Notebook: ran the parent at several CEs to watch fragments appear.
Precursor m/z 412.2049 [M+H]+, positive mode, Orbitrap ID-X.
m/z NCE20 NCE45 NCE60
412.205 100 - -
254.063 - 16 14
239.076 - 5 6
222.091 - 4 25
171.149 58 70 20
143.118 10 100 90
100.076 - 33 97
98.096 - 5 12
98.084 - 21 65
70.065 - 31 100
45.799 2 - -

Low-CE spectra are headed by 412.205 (C23H30N3O2S+); high-CE spectra are headed by 70.065 (C4H8N+).
Fragments: 254.063 C15H12NOS+; 222.091 C15H12NO+; 171.149 C9H19N2O+; 143.118 C7H15N2O+; 100.076 C5H10NO+; 98.096 C6H12N+; 98.084 C5H10N2+; 70.065 C4H8N+
Formula: C23H29N3O2S
Smiles: S1c2ccccc2N(CCCN2CCN(CCO)CC2)c2cc(C(C)=O)ccc21
Name: Acetophenazine
